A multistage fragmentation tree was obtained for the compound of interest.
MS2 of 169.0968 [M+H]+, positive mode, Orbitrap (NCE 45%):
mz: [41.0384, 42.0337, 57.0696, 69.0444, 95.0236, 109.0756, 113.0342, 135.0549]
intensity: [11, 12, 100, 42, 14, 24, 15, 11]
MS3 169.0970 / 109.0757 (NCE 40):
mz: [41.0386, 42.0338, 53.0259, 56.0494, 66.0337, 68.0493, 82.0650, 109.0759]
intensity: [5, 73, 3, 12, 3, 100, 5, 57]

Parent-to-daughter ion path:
C8H13N2O2+, minus C2H4O2 gives C6H9N2+
1. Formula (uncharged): C8H12N2O2
2. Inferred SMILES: CC(C)(C)c1[nH]ncc1C(=O)O
